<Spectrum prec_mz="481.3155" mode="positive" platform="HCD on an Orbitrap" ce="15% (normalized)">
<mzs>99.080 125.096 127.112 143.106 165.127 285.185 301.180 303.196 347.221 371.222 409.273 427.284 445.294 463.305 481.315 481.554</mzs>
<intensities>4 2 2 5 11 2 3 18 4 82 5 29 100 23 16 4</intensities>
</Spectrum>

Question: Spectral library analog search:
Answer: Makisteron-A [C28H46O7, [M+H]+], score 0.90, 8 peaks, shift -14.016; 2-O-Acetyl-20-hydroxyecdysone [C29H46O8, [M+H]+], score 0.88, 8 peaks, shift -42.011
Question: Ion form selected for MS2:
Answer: [M+H]+
Question: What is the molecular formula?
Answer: C27H44O7
Question: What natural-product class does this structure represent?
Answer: Terpenoids / Steroids / Ecdysteroids
Question: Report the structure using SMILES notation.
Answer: CC(C)(O)CCC(O)C(C)(O)C1CCC2(O)C3=CC(=O)C4CC(O)C(O)CC4(C)C3CCC12C
Question: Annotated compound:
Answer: 20-HYDROXYECDYSONE
Question: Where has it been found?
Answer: Rhaponticum carthamoides, Ajuga reptans and 97 more
